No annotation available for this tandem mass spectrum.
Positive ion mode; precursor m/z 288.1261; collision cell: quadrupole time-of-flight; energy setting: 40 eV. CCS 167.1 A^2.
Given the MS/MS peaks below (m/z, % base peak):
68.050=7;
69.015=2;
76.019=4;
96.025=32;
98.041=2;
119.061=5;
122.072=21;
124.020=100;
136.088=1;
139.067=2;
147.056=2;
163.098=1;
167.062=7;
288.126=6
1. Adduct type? [M+H]+
2. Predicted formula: C14H14FN5O
3. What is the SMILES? O=C(c1ccncc1F)N1CCn2c(nnc2C2CC2)C1
